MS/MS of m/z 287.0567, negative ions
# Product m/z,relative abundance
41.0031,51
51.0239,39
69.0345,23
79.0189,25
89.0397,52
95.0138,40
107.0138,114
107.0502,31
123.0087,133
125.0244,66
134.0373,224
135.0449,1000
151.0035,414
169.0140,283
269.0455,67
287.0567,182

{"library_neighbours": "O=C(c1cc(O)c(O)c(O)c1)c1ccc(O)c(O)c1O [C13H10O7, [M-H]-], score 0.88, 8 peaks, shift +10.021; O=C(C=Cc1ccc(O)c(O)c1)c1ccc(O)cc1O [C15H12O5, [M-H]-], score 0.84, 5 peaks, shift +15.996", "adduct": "[M-H]-", "neutral_mass": "288.0634", "formula": "C15H12O6", "groups": "ketone, phenol, benzene ring", "name": "Isookanin", "smiles": "O=C1CC(c2ccc(O)c(O)c2)Oc2c1ccc(O)c2O", "main_genus": "Acacia", "instrument": "Orbitrap ID-X, MSn scans merged into one pseudo-MS2", "collision_energy": "NCE 20/30/40/60 merged"}
